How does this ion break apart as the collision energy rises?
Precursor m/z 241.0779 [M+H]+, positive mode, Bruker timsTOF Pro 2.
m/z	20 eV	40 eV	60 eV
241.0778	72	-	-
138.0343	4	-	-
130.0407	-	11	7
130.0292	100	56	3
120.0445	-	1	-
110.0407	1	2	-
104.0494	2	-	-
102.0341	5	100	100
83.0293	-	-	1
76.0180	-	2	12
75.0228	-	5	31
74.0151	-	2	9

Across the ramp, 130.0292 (C8H4NO+) is the base peak at the low end and 102.0341 (C7H4N+) at the high end.
Can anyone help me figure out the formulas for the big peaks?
130.0292 C8H4NO+, 102.0341 C7H4N+, 75.0228 C6H3+
Give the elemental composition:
C14H9FN2O
What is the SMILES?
N#Cc1cccc(C(=O)Nc2ccccc2F)c1
